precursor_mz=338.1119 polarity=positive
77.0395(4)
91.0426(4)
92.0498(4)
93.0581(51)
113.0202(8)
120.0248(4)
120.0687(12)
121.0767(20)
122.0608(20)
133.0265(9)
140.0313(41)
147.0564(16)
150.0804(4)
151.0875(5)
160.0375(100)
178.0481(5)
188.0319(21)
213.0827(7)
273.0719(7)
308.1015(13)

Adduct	[M+H]+
Formula	C16H14F3N3O2
Fragments	308.1015 C15H13F3N3O+; 188.0319 C8H5F3NO+; 160.0375 C7H5F3N+; 120.0687 C7H8N2+; 120.0248 C7H3FN+; 92.0498 C6H6N+
Smiles	Cc1ncc(C(F)(F)F)cc1C(=O)Nc1cnc2c(c1)COCC2
Instrument	Bruker timsTOF Pro 2
Collision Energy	60 eV
Ccs	182.3
